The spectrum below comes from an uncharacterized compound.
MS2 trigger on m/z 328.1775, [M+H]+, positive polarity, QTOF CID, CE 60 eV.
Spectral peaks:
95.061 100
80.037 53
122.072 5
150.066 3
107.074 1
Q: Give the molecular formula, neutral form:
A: C17H21N5O2
Q: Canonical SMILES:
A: CN(C)c1cnc(C(=O)N2CCN(c3cccc(O)c3)CC2)cn1
